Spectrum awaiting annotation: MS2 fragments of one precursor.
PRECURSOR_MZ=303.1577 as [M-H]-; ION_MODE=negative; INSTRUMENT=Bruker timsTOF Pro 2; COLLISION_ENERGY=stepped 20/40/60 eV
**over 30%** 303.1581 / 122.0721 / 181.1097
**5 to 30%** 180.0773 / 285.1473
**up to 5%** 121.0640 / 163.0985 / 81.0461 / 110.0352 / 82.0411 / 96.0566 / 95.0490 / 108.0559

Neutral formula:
C14H20N6O2
2D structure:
Cc1n[nH]c(C2CCC(CNC(=O)Cn3nccc3C)O2)n1
